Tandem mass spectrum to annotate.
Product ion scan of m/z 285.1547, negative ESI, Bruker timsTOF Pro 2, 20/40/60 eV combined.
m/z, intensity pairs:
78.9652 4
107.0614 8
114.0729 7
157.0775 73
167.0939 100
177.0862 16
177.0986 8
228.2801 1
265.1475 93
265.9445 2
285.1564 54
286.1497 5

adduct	[M-H]-
formula	C13H20F2N4O
groups	urea, pyrazole
smiles	Cn1cc(CCNC(=O)NC2CCC(F)(F)CC2)cn1
name	1-(4,4-difluorocyclohexyl)-3-[2-(1-methyl-1H-pyrazol-4-yl)ethyl]urea
